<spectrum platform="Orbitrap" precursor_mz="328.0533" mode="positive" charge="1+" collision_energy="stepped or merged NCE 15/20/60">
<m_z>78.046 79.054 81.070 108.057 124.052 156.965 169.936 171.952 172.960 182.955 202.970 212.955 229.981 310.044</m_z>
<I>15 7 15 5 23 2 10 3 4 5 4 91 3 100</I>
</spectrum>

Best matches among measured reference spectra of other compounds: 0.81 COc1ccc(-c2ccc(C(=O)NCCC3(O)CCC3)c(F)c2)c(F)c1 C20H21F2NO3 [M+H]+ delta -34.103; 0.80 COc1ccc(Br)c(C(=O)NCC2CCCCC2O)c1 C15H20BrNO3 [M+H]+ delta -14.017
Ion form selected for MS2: [M+H]+
What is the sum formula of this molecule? C14H18BrNO3
Major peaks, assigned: 310.044 C14H17BrNO2+, 212.955 C8H6BrO2+, 169.936 C6H3BrO+, 124.052 C7H8O2+, 108.057 C7H8O+, 81.070 C6H9+, 79.054 C6H7+, 78.046 C6H6+
Enter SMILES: C(NC(=O)c1cc(OC)ccc1Br)C1(O)CCCC1
